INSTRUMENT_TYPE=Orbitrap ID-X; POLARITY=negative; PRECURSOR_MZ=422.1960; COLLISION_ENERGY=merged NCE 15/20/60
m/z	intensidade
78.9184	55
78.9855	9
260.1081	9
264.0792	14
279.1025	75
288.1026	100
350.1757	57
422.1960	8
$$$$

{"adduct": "[M-H]-", "formula": "C25H29NO5", "groups": "amide, methoxy, benzene ring", "smiles": "COCCCNC(=O)C(C)Oc1cc(C)cc2oc(=O)c(Cc3ccccc3)c(C)c12"}
